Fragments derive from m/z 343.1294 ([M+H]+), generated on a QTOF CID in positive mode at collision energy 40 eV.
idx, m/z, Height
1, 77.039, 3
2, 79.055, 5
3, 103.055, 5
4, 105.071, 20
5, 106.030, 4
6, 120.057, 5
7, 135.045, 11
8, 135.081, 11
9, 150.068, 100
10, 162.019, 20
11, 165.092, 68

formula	C18H18N2O5
fragments	165.092 C10H13O2+, 162.019 C8H4NO3+, 150.068 C9H10O2+, 135.081 C9H11O+, 135.045 C8H7O2+, 105.071 C8H9+, 103.055 C8H7+, 79.055 C6H7+
groups	amide; methoxy; benzene ring; furan
smiles	COc1ccc(OC)c(C(C)NC(=O)c2ncoc2-c2ccco2)c1
name	N-[1-(2,5-dimethoxyphenyl)ethyl]-5-(furan-2-yl)-1,3-oxazole-4-carboxamide
